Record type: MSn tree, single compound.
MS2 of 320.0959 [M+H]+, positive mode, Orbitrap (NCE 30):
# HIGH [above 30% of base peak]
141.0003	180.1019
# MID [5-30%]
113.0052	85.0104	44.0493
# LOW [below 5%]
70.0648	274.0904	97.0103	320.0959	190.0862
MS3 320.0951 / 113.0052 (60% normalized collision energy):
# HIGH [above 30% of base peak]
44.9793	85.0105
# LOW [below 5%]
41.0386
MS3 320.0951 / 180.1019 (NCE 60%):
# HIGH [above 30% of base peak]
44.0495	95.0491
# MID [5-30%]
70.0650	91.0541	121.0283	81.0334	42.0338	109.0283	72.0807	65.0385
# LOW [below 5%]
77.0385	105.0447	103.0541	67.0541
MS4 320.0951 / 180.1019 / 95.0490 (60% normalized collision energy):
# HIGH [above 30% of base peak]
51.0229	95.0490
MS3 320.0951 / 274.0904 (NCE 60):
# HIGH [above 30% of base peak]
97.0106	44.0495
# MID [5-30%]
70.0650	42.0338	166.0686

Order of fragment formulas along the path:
C16H18NO4S+, minus C11H13NO3 gives C5H5OS+
C16H18NO4S+, minus C6H4O2S gives C10H14NO2+, minus C4H7NO gives C6H7O+
C16H18NO4S+, minus CH2O2 gives C15H16NO2S+
- So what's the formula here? C16H17NO4S
- Structural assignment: CN(CC1COc2ccccc2O1)C(C(=O)O)c1ccsc1
